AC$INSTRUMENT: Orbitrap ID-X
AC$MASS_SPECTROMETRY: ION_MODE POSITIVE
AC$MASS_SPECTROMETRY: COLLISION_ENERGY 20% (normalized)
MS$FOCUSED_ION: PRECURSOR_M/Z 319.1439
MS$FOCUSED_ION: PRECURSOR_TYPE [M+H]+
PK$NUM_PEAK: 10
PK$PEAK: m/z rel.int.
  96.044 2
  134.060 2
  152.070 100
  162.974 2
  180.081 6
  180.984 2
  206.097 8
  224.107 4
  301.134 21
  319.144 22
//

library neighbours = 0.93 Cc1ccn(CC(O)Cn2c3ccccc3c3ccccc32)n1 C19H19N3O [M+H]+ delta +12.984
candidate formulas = C10H16F2N8O2 (+0.6 ppm), C20H18N2O2 (-0.6 ppm), C12H22N4O4S (+1.4 ppm), C9H23FN4O5S (-2.2 ppm), C13H15FN8O (+4.2 ppm); 22 CHNOPSFCl formulas within 5 ppm
formula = C20H18N2O2
fragments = 301.134 C20H17N2O+; 224.107 C15H14NO+; 206.097 C15H12N+; 180.081 C13H10N+; 152.070 C8H10NO2+
neutral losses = H2O (water) to 301.134
smiles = OC(COc1ccccn1)Cn1c2ccccc2c2ccccc21
